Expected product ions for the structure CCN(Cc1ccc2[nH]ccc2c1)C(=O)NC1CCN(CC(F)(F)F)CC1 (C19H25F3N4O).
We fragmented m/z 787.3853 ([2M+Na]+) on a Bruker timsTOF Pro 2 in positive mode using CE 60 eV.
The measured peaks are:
productMz = [405.1878,130.0659,197.1081]
y = [100.0,16.7,2.8]
ann = ["C19H25F3N4NaO+","",""]
